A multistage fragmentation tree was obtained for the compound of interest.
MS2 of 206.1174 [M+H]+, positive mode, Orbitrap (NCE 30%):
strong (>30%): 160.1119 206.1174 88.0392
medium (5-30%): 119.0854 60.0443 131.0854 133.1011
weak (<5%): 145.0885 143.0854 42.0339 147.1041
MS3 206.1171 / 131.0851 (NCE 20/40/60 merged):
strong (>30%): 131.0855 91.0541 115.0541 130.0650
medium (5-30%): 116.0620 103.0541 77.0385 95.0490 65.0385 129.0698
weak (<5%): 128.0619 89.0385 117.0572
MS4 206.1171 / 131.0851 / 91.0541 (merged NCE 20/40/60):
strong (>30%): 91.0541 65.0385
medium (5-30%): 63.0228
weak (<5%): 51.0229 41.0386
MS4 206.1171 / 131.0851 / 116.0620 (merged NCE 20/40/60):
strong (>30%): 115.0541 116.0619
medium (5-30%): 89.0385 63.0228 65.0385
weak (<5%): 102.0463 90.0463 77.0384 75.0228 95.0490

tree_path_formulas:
C12H16NO2+, minus C2H5NO2 gives C10H11+, minus C3H4 gives C7H7+
C12H16NO2+, minus C2H5NO2 gives C10H11+, minus CH3 gives C9H8+
Give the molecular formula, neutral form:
C12H15NO2
Propose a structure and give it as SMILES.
Cc1cccc2c1CCN(CC(=O)O)C2
Compound:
2-(5-methyl-1,2,3,4-tetrahydroisoquinolin-2-yl)acetic acid
